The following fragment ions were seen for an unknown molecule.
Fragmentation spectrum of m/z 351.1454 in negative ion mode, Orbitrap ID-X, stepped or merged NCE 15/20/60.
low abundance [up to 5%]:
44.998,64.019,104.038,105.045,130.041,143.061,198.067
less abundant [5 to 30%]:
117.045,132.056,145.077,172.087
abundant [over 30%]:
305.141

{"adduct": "[M+HCOO]-", "neutral_mass": "306.1481", "precursor_ion": "C19H19N4O3-", "fragments": "305.141 C18H17N4O-; 172.087 C10H10N3-; 145.077 C9H9N2-; 132.056 C7H6N3-; 117.045 C7H5N2-", "formula": "C18H18N4O", "rdbe": "12", "smiles": "Cc1cc(NC2CCC(=O)NC2c2ccccc2)ncc1C#N"}
